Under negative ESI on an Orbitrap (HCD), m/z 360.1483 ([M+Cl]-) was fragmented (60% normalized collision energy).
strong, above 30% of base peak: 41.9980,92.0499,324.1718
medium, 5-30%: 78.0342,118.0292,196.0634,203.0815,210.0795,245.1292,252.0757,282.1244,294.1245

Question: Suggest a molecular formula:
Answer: C19H23N3O2
Question: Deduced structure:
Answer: CCCN(CCC)C(=O)c1ccc(NC(=O)c2ccncc2)cc1
Question: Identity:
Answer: N-{4-[(dipropylamino)carbonyl]phenyl}isonicotinamide
